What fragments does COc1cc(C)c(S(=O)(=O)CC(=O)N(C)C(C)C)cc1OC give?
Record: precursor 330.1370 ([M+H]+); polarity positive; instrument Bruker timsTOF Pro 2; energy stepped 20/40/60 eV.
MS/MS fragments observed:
M/Z:
79.055 81.070 91.055 94.042 107.050 109.065 137.060 150.068 151.076 152.084 165.092 178.054 224.129 266.176 288.091 330.138
INTENSITY:
25 41 99 43 53 201 331 53 61 999 185 74 30 50 54 102
ion:
- - [C7H7+] - [C7H7O+] [C7H9O+] [C8H9O2+] [C9H10O2+] [C9H11O2+] [C9H12O2+] - [C6H12NO3S+] - - [C12H18NO5S+] [C15H24NO5S+]
